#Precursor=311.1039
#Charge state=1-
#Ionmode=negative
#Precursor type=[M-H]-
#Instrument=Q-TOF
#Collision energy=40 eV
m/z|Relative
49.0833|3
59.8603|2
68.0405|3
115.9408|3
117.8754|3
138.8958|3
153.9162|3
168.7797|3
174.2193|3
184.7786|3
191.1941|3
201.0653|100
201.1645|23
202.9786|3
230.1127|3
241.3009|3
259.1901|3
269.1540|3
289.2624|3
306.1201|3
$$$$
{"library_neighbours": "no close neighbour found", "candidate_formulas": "C17H16N2O4 (+0.5 ppm), C13H20F3O3P (+3.1 ppm), C11H21ClN2O6 (+7.6 ppm), C13H12N8O2 (+9.1 ppm); 55 CHNOPSFCl formulas within 10 ppm", "formula": "C17H16N2O4", "fragments": "201.0653 C11H9N2O2-", "smiles": "Cc1nc2cc(NC(=O)C3C4C=CC(C4)C3C(=O)O)ccc2o1"}
